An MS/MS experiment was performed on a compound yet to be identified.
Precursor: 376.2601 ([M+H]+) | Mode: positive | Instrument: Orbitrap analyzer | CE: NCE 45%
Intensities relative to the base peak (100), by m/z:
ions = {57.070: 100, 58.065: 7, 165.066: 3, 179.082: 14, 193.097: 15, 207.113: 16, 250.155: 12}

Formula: C21H33N3O3
Smiles: CCC(CC)C(C)C(=O)N1CCCN(c2ccc(C(=O)OCC)cn2)CC1
